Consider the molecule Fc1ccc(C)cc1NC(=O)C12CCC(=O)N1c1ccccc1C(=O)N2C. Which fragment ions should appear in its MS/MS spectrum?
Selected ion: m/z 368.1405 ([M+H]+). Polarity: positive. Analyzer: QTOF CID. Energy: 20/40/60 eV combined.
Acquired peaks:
[368.142,0.129]|[337.099,0.077]|[215.083,1.000]|[187.088,0.163]|[186.056,0.171]|[158.061,0.056]|[154.067,0.020]|[132.045,0.102]|[130.066,0.058]
CCS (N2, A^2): 183.1
